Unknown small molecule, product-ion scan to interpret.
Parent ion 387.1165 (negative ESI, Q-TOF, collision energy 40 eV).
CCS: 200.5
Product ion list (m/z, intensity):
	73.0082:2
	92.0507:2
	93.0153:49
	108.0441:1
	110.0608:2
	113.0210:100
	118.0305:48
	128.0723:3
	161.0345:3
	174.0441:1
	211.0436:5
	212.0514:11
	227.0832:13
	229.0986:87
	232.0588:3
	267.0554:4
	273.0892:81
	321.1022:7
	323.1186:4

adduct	[M-H]-
formula	C20H18F2N2O4
groups	carboxylic acid; amide; benzene ring; piperidine; aryl fluoride
smiles	O=C(Nc1ccc(C(=O)N2CCC(C(=O)O)CC2)cc1)c1cc(F)ccc1F
